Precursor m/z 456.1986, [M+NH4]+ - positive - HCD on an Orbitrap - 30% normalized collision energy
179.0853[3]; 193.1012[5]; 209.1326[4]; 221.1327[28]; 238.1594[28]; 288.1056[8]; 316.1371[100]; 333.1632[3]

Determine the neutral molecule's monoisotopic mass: 438.1647
From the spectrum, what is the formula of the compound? C21H30N2O4S2
Write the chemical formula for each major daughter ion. 316.1371 C18H22NO2S+, 288.1056 C16H18NO2S+, 238.1594 C17H20N+, 221.1327 C17H17+, 209.1326 C16H17+, 193.1012 C15H13+
Total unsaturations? 8
What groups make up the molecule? sulfonamide; benzene ring
Which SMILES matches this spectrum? CC(CNS(=O)(=O)C(C)C)c1ccc(-c2ccc(CCNS(C)(=O)=O)cc2)cc1
Identity: Mibampator
